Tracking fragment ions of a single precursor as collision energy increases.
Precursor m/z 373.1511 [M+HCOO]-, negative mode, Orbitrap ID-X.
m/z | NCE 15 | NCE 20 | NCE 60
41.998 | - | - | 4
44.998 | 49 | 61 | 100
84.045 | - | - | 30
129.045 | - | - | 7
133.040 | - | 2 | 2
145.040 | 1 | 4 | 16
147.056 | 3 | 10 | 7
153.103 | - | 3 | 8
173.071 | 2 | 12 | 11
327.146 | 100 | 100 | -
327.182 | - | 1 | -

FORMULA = C17H20N4O3
SMILES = O=C1CC(C(=O)N2CCN(C(=O)C3CC3)CC2)c2cccnc2N1
